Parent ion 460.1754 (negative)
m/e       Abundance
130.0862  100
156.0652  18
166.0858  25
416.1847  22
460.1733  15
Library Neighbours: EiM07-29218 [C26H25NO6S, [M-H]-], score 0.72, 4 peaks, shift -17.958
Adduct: [M-H]-
Candidate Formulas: C17H37Cl2N5OS2 (+2.2 ppm), C15H34Cl2N7O3P (-2.4 ppm), C27H27NO6 (-2.5 ppm); 94 CHNOPSFCl formulas within 5 ppm
Formula: C27H27NO6
Precursor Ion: C27H26NO6-
Smiles: Cc1oc2cc3oc(=O)c(CC(=O)NC(CC(C)C)C(=O)O)c(C)c3cc2c1-c1ccccc1
Name: EiM07-29288
Instrument: Orbitrap ID-X
Collision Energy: 20% (normalized)
